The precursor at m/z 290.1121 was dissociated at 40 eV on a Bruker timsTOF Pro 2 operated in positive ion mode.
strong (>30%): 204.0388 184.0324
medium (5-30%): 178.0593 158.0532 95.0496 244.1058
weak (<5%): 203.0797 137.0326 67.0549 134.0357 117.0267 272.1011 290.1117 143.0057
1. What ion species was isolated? [M+H]+
2. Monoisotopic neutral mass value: 289.1038
3. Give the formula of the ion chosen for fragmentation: C12H15F3N3O2+
4. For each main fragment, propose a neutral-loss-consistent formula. 244.1058 C11H13F3N3+, 204.0388 C7H5F3N3O+, 178.0593 C6H7F3N3+, 95.0496 C6H7O+
5. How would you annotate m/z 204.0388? C7H5F3N3O+
6. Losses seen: CH2O2 (formic acid (or H2O + CO)) to 244.1058
7. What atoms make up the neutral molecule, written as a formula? C12H14F3N3O2
8. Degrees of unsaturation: 6
9. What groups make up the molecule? carboxylic acid, pyrimidine, trifluoromethyl
10. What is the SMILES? Cc1nc(NC2CCCC2C(=O)O)cc(C(F)(F)F)n1
